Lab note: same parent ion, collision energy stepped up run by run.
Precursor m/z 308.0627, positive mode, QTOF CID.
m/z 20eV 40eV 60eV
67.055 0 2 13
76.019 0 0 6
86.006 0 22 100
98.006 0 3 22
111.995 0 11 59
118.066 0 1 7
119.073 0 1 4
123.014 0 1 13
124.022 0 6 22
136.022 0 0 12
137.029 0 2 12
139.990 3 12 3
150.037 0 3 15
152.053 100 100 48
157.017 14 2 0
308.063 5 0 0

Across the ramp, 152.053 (C8H10NS+) is the base peak at the low end and 86.006 (C3H4NS+) at the high end.
Adduct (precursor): [M+H]+. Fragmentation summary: 157.017 C6H6ClN2O+, 152.053 C8H10NS+, 150.037 C8H8NS+, 139.990 C6H3ClNO+, 137.029 C7H7NS+, 136.022 C7H6NS+, 124.022 C6H6NS+, 123.014 C6H5NS+. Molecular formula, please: C14H14ClN3OS. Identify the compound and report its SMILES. c1ccnc(C(=O)NC2(c3nccs3)CCCC2)c1Cl. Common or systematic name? 3-chloro-N-[1-(1,3-thiazol-2-yl)cyclopentyl]pyridine-2-carboxamide.
